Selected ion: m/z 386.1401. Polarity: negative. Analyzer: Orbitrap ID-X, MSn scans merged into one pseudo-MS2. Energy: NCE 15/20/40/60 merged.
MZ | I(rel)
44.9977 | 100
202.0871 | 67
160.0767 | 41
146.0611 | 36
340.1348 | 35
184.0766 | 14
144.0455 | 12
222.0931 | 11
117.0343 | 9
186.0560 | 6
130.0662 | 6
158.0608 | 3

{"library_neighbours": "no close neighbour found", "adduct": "[M+HCOO]-", "candidate_formulas": "C23H19NO2 (+0.9 ppm), C10H18F3N7O3 (-1.2 ppm), C20H20FNO3 (-2.4 ppm), C14H28ClNO4S (-2.5 ppm), C11H22F2N5O3P (-2.7 ppm); 28 CHNOPSFCl formulas within 5 ppm", "formula": "C20H20FNO3", "fragments": "202.0871 C12H12NO2-, 160.0767 C10H10NO-, 146.0611 C9H8NO-", "name": "N-[2-(1-benzofuran-2-yl)-2-hydroxypropyl]-3-(2-fluorophenyl)propanamide", "smiles": "CC(O)(CNC(=O)CCc1ccccc1F)c1cc2ccccc2o1"}
